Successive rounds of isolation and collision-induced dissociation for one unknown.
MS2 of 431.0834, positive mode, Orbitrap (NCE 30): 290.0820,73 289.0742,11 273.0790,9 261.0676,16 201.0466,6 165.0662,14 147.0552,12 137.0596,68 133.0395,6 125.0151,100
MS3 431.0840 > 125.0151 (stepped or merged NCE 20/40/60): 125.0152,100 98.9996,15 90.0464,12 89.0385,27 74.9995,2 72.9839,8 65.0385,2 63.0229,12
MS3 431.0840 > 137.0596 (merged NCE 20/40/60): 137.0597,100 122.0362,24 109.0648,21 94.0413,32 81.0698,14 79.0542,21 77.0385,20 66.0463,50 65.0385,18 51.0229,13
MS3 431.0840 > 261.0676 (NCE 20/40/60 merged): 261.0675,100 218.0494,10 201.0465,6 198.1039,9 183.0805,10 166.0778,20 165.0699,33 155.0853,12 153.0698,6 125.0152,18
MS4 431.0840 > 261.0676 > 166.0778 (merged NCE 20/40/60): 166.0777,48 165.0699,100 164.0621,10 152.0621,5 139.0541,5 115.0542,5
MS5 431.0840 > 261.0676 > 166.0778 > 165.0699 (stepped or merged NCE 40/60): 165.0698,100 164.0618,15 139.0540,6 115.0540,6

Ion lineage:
C21H20ClN2O4S+ -(C14H14N2O4S)-> C7H6Cl+
C21H20ClN2O4S+ -(C13H11ClN2O2S)-> C8H9O2+
Question: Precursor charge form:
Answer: [M+H]+
Question: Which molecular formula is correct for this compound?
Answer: C21H19ClN2O4S
Question: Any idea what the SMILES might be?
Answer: COc1cccc(C=NNS(=O)(=O)c2ccccc2)c1OCc1cccc(Cl)c1
